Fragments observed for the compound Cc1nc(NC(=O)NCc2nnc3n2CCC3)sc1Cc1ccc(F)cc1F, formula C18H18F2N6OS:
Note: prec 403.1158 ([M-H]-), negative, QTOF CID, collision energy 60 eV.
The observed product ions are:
112.011 999
151.003 670
153.018 295
177.016 81
192.029 44
203.008 84
204.016 111
219.039 88
Collision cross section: 199.3
